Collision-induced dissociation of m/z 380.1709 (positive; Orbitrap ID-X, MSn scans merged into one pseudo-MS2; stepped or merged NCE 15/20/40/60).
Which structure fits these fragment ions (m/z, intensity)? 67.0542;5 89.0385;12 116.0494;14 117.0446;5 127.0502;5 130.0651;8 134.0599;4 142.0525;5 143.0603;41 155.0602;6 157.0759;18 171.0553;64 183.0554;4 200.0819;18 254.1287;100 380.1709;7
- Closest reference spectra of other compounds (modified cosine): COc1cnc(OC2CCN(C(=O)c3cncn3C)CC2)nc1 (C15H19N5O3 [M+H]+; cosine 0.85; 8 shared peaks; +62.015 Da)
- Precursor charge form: [M+H]+
- So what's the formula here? C20H21N5O3
- Proposed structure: COc1cnc(OC2CCN(C(=O)c3cccc(-n4cccn4)c3)CC2)nc1
- State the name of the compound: 5-methoxy-2-({1-[3-(1H-pyrazol-1-yl)benzoyl]piperidin-4-yl}oxy)pyrimidine
